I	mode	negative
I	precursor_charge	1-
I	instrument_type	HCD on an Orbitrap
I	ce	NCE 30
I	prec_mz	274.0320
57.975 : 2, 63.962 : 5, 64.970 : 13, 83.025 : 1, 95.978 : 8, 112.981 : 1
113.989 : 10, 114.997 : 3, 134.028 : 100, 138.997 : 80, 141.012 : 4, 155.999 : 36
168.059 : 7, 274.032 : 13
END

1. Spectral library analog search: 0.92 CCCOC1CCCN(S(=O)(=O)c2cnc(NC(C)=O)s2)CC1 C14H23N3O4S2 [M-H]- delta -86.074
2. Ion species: [M-H]-
3. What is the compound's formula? C9H13N3O3S2
4. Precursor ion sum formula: C9H12N3O3S2-
5. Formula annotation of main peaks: 141.012 C5H5N2OS-, 138.997 C5H3N2OS-, 134.028 C4H8NO2S-, 95.978 C3N2S-, 64.970 HO2S-, 63.962 O2S-
6. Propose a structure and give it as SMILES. CC(=O)Nc1ncc(S(=O)(=O)NCC2CC2)s1
